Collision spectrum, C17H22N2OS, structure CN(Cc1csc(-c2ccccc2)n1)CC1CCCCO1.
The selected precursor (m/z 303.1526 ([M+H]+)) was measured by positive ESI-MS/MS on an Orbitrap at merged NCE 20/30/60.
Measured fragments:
0-5% | 114.1274 [C7H16N+]
5-30% | 44.9792 62.0182 104.0492 128.1066 [C7H14NO+]
30-100% | 70.9947 174.0371 [C10H8NS+] 303.1523 [C17H23N2OS+]
